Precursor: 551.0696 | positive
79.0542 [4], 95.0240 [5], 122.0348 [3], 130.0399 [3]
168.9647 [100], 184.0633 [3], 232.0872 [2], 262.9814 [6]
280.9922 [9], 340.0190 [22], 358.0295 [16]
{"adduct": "[M+H]+", "formula": "C21H23BrN6O5S", "precursor_ion": "C21H24BrN6O5S+", "fragments": "358.0295 C15H13BrN5O+, 340.0190 C15H11BrN5+, 168.9647 C7H6Br+", "smiles": "n1cncc(C(=O)c2ccn(Cc3cccc(Br)c3)n2)c1NC1CC(O)C(COS(N)(=O)=O)C1", "instrument": "Orbitrap ID-X", "collision_energy": "NCE 60%"}
